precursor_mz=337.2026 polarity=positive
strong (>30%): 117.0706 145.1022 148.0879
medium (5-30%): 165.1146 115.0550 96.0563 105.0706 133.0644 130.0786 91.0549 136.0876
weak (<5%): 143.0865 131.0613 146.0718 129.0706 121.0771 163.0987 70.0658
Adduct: [M+H]+
Neutral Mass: 336.1950
Formula: C20H24N4O
Precursor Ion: C20H25N4O+
Fragments: 165.1146 C8H13N4+, 148.0879 C8H10N3+, 145.1022 C11H13+, 117.0706 C9H9+, 115.0550 C9H7+
Groups: amide; benzene ring; pyrrolidine
Name: 6-{1-[1-(2-methylphenyl)cyclobutanecarbonyl]pyrrolidin-2-yl}pyridazin-3-amine
Smiles: Cc1ccccc1C1(C(=O)N2CCCC2c2ccc(N)nn2)CCC1
Instrument: Bruker timsTOF Pro 2
Collision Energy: 40 eV
Ccs: 180.1
